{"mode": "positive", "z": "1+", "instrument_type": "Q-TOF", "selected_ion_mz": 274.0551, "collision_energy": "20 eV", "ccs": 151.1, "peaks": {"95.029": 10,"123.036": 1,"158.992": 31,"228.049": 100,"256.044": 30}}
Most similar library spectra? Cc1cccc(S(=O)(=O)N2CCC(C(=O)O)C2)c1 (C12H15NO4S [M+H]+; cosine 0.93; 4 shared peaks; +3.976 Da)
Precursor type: [M+H]+
What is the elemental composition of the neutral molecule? C11H12FNO4S
Peak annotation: 256.044 C11H11FNO3S+, 228.049 C10H11FNO2S+, 158.992 C6H4FO2S+, 95.029 C6H4F+
Any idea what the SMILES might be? O=C(O)C1CCN(S(=O)(=O)c2cccc(F)c2)C1
